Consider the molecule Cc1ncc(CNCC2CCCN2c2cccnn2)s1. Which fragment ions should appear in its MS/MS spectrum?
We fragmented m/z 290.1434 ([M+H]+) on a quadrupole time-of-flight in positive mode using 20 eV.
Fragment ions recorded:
- mz 290.1438 intens 466
- mz 191.1299 intens 43
- mz 179.1299 intens 242
- mz 162.1032 intens 999
- mz 112.0218 intens 139
Collision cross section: 164.2
